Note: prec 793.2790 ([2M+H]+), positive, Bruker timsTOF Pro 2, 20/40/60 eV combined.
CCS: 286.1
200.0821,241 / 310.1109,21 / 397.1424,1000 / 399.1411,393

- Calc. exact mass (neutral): 396.1353
- Which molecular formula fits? C21H21ClN4O2
- Output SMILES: CCc1nc(-c2ccc(C(=O)N3CCOC(c4ccccc4Cl)C3)cc2)n[nH]1
